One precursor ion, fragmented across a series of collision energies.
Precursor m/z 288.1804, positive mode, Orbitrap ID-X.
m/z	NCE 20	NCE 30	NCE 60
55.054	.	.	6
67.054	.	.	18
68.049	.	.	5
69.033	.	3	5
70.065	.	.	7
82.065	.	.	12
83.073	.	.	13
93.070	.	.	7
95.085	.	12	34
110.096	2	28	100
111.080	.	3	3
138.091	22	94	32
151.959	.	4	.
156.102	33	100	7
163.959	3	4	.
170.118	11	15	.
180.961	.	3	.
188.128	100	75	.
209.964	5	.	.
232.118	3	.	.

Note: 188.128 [C9H18NO3+] is the top peak at low CE, replaced by 110.096 [C7H12N+] once the energy is high.
{"adduct": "[M+H]+", "fragments": "188.128 C9H18NO3+; 170.118 C9H16NO2+; 156.102 C8H14NO2+; 138.091 C8H12NO+; 110.096 C7H12N+; 95.085 C7H11+; 83.073 C5H9N+; 82.065 C5H8N+", "formula": "C14H25NO5", "smiles": "COC(C(C)C(=O)O)C1CCCN1C(=O)OC(C)(C)C"}
